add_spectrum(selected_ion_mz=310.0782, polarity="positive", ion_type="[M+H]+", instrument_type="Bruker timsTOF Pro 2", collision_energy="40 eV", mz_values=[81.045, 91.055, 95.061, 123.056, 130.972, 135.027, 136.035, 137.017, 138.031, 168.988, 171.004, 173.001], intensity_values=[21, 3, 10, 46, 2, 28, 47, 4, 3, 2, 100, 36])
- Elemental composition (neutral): C14H16ClN3OS
- Structure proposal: O=C(CCc1c[nH]cn1)NC1CCCc2sc(Cl)cc21
